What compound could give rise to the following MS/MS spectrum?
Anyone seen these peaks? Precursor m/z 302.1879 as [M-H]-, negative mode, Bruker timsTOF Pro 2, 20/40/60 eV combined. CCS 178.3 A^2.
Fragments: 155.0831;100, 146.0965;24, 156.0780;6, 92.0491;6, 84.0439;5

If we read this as [M-H]-, the neutral should be 302.1879 + 1.0073 = 303.1952 Da.
A 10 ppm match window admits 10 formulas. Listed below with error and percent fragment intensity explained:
C10H25N9S -0.6 ppm, 96%
C17H25N3O2 +1.6 ppm, 100%
C12H26ClN7 +4.5 ppm, 83%
C10H22FN9O +6.7 ppm, 100%
Fragment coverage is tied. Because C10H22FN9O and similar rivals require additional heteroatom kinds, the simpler C17H25N3O2 is chosen (+1.6 ppm; RDBE 7).
Assigned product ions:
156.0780 C6H10N3O2-, loss of C11H14
155.0831 C7H11N2O2-, loss of C10H13N
146.0965 C10H12N-, loss of C7H12N2O2
92.0491 C6H6N-, loss of C11H18N2O2
84.0439 C4H6NO-, loss of C13H18N2O
Substructure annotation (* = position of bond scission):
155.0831 *CCC(=O)NCC(=O)NCC
146.0965 *N1c2ccccc2CCC1C
84.0439 *CC(=O)NCC
It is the C17H25N3O2 compound drawn as c12ccccc1CCC(C)N2CCC(=O)NCC(=O)NCC.
